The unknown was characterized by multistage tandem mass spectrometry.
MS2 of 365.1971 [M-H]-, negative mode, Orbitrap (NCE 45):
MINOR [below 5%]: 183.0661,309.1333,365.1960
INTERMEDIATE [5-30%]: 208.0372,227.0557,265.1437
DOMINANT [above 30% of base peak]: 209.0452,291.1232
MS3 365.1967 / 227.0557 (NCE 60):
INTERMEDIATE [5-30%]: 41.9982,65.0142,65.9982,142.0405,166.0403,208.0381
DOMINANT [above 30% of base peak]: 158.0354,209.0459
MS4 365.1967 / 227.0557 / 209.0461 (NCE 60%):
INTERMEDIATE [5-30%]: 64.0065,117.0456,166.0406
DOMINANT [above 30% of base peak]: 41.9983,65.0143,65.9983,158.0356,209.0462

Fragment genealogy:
C21H25N4O2-, minus C10H18 gives C11H7N4O2-, minus H2O gives C11H5N4O-
{"formula": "C21H26N4O2", "class": "Diazanaphthalenes / Benzodiazines", "smiles": "CCC(C)OC(=O)c1c(N)n(C2CCCCC2)c2nc3ccccc3nc12"}
